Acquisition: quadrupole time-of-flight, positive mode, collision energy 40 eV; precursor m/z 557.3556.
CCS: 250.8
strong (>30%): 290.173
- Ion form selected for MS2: [2M+Na]+
- Molecular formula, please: C15H25NO3
- Fragment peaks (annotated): 290.173 C15H25NNaO3+
